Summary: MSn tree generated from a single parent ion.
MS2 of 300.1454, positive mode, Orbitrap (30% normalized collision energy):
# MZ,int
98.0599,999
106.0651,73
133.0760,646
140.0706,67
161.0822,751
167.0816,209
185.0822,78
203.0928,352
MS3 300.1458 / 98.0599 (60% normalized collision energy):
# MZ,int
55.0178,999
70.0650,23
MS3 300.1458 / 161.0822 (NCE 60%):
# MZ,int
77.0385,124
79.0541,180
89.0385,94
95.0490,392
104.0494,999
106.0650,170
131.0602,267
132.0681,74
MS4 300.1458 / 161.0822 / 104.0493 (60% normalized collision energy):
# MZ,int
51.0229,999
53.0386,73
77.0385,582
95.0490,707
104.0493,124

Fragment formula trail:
C15H18N5O2+, minus C10H10N4O gives C5H8NO+
C15H18N5O2+, minus C7H9NO2 gives C8H9N4+, minus CH3N3 gives C7H6N+
adduct	[M+H]+
formula	C15H17N5O2
smiles	O=C(CC1CCCC(=O)N1)Nc1cn(-c2ccccc2)nn1
